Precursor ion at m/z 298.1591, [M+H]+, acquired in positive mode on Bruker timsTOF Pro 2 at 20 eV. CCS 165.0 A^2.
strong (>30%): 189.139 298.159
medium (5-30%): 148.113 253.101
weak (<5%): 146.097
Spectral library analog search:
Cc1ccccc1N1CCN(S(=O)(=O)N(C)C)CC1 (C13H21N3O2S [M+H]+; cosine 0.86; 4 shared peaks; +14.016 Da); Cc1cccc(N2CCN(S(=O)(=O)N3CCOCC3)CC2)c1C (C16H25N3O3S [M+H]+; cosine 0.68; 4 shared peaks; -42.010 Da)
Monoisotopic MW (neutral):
297.1511
Which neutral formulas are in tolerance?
C14H20F5N (+0.8 ppm), C14H23N3O2S (+2.4 ppm), C19H20FNO (-3.6 ppm); 21 CHNOPSFCl formulas within 10 ppm
Composition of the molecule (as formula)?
C14H23N3O2S
What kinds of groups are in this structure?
aniline nitrogen, sulfonamide, benzene ring, piperazine
Enter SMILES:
Cc1ccc(N2CCN(S(=O)(=O)N(C)C)CC2)c(C)c1
